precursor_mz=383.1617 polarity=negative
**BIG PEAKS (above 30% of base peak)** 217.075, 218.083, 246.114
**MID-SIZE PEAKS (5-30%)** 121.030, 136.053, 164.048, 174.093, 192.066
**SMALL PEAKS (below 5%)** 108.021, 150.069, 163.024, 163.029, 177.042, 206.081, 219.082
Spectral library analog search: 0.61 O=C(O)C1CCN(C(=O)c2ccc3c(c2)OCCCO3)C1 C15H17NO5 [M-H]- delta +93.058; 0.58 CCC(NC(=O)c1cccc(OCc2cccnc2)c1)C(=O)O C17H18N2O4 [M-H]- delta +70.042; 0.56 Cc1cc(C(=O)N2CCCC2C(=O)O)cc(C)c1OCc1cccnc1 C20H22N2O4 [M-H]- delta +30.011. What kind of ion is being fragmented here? [M-H]-. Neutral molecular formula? C21H24N2O5. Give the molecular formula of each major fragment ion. 246.114 C14H16NO3-, 218.083 C12H12NO3-, 192.066 C10H10NO3-, 174.093 C11H12NO-, 164.048 C9H8O3-, 150.069 C9H10O2-, 136.053 C8H8O2-, 121.030 C7H5O2-. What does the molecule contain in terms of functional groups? carboxylic acid; amide; benzene ring; pyridine; piperidine. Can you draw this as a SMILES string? CCOc1cc(C(=O)N2CCC(C(=O)O)CC2)ccc1OCc1cccnc1. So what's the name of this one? 1-{3-ethoxy-4-[(pyridin-3-yl)methoxy]benzoyl}piperidine-4-carboxylic acid. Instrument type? Bruker timsTOF Pro 2. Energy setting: 40 eV. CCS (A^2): 191.0.
